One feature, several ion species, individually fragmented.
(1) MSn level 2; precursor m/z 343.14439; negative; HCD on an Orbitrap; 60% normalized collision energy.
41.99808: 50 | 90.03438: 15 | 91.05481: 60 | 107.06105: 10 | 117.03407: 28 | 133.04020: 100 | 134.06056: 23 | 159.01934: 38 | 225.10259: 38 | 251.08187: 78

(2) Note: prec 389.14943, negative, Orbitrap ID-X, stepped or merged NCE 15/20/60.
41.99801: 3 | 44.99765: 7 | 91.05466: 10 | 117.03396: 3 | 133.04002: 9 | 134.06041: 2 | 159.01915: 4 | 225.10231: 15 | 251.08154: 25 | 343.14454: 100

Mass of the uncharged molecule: 344.1517 from 343.14439 as [M-H]-, 344.1512 from 389.14943 as [M+HCOO]-.
- Elemental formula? C22H20N2O2
- Annotate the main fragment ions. from the [M+HCOO]- precursor, 343.14454 C22H19N2O2-, 251.08154 C15H11N2O2-, 225.10231 C14H13N2O-, 133.04002 C7H5N2O-, 91.05466 C7H7-
- Which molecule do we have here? 2-methyl-N-{3-[(phenylacetyl)amino]phenyl}benzamide
- Predicted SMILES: Cc1ccccc1C(=O)Nc1cccc(NC(=O)Cc2ccccc2)c1
